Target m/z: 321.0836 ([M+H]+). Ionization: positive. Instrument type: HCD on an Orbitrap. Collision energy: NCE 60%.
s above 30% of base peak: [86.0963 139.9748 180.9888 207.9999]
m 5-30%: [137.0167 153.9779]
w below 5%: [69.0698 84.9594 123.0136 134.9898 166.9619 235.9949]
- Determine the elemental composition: C14H16N4OS2
- Structural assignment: Oc1c(C(c2ccsc2)N2CCCCC2)sc2ncnn12
